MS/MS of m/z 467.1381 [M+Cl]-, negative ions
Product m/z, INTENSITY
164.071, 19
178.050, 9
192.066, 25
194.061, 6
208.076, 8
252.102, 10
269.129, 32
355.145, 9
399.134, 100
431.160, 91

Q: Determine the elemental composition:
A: C25H24N2O5
Q: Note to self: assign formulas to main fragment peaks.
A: 431.160 C25H23N2O5-, 399.134 C24H19N2O4-, 269.129 C16H17N2O2-, 192.066 C10H10NO3-, 164.071 C9H10NO2-
Q: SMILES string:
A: C(=O)(NC(Cc1ccccc1)C(=O)Nc1cccc(OC)c1)C1COc2ccccc2O1
Q: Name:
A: EiM08-08788
Q: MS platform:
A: Orbitrap ID-X
Q: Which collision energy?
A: NCE 20%
